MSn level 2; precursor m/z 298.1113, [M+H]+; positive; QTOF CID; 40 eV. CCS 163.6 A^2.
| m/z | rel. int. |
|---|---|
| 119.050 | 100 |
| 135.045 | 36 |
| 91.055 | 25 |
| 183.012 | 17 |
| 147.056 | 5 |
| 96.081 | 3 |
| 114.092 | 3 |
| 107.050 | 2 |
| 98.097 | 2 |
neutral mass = 297.1035
formula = C14H19NO4S
diagnostic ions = 91.055 = benzyl/tropylium
groups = alcohol; sulfonamide; benzene ring; pyrrolidine
smiles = CC1CN(S(=O)(=O)c2ccc3c(c2)CCO3)CC1CO
